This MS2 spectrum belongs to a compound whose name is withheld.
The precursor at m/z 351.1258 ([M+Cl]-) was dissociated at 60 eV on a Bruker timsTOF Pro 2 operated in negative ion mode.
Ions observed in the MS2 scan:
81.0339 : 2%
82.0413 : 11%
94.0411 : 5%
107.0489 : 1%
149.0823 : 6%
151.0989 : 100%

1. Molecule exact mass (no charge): 316.1569
2. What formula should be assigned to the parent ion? C13H24ClN4O3S-
3. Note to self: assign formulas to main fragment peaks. 151.0989 C7H11N4-; 149.0823 C7H9N4-; 94.0411 C4H4N3-; 82.0413 C3H4N3-
4. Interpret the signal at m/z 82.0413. C3H4N3-
5. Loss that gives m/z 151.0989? C6H13ClO3S
6. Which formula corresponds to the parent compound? C13H24N4O3S
7. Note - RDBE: 4
8. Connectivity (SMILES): COC(CS(=O)(=O)N1CCCC(c2nnc[nH]2)C1)C(C)C
